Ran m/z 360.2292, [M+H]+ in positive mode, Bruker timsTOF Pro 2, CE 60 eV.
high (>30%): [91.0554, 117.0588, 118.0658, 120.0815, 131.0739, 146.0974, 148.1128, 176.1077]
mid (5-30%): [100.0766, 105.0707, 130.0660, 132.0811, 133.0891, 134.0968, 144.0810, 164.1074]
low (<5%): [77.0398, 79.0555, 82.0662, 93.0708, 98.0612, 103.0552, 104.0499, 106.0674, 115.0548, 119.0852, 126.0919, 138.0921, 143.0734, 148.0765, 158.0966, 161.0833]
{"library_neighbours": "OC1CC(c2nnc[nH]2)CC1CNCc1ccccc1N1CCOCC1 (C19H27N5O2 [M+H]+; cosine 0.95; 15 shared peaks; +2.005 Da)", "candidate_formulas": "C15H32F3N3OS (+0.3 ppm), C20H29N3O3 (+2.9 ppm), C18H26FN7 (-4.0 ppm), C16H33F3NO2P (+5.1 ppm), C13H26FN9O2 (+7.2 ppm); 27 CHNOPSFCl formulas within 10 ppm", "formula": "C20H29N3O3", "precursor_ion": "C20H30N3O3+", "smiles": "CC1(C2CC2)CN(C(=O)NCc2ccccc2N2CCOCC2)CCO1"}
